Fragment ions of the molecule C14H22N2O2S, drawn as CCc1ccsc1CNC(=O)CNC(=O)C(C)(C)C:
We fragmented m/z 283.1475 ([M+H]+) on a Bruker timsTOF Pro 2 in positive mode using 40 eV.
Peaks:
mz: 91.053, 92.059, 95.014, 97.009, 125.035, 125.043, 126.040
height: 22, 11, 46, 24, 19, 100, 13
assignment: -, -, -, C5H5S+, -, C7H9S+, -
Collision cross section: 238.6
